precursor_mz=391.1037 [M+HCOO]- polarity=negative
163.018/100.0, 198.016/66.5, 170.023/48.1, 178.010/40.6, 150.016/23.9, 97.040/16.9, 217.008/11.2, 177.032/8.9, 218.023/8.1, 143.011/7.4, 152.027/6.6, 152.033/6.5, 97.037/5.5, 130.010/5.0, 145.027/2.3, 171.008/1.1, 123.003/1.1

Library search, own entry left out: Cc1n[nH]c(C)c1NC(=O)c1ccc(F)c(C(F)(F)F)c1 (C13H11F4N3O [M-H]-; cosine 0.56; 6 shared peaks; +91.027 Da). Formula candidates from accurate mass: C14H14F4N4O2 (+0.6 ppm), C17H19N2O4P (-7.9 ppm), C10H19N8O2PS (-9.9 ppm); 92 CHNOPSFCl formulas within 10 ppm. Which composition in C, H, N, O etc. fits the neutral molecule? C14H14F4N4O2. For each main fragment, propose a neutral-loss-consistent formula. 178.010 C9H2F2NO-, 170.023 C8H3F3N-, 163.018 C7H3F4-, 150.016 C8H2F2N-, 97.040 C4H5N2O-. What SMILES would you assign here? Cc1noc(CCNC(=O)NCc2ccc(F)cc2C(F)(F)F)n1. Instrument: Bruker timsTOF Pro 2. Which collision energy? 60 eV. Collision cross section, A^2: 197.8.
